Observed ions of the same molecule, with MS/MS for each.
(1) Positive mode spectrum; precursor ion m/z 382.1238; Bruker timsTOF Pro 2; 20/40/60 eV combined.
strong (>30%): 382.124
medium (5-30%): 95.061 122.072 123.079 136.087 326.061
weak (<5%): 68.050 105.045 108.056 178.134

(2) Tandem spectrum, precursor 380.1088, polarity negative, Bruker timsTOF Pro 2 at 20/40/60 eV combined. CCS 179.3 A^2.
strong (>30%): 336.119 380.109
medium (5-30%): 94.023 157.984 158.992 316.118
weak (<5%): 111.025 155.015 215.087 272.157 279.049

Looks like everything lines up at 381.1165 from 382.1238 as [M+H]+; 381.1161 from 380.1088 as [M-H]- neutral.
- State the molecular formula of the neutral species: C17H20FN3O4S
- Can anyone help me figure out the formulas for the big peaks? from the [M-H]- precursor, 336.119 C16H19FN3O2S-; 158.992 C6H4FO2S-; 94.023 C6H3F-
- Assigned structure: c1(S(=O)(=O)Nc2cnn(CC(C)C)c2C2CC2)ccc(C(=O)O)c(F)c1
